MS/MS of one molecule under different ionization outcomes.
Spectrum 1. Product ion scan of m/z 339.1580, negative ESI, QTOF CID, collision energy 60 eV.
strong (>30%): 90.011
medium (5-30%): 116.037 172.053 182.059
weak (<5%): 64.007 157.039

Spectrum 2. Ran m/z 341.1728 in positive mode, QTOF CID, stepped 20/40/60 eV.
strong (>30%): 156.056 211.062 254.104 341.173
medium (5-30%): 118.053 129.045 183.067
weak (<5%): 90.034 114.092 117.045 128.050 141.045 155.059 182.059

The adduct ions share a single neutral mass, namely 340.1653 from 339.1580 as [M-H]-; 340.1655 from 341.1728 as [M+H]+.
1. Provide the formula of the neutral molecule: C17H20N6O2
2. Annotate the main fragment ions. from the [M+H]+ precursor, 254.104 C13H12N5O+; 211.062 C11H7N4O+; 183.067 C10H7N4+; 156.056 C9H6N3+; 155.059 C10H7N2+
3. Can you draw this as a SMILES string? N#Cc1cnn(-c2ccc(C(=O)NCCN3CCOCC3)cc2)c1N
